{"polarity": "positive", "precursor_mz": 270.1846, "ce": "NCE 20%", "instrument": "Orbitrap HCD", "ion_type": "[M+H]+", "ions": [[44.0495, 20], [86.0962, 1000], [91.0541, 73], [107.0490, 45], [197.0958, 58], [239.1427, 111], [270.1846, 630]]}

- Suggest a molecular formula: C18H23NO
- Determine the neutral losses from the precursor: CH5N (methylamine) to 239.1427
- Which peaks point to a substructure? 91.0541 = benzyl/tropylium
- Please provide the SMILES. CNCCCCOc1ccccc1Cc1ccccc1
- Can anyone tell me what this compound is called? Bifemelane
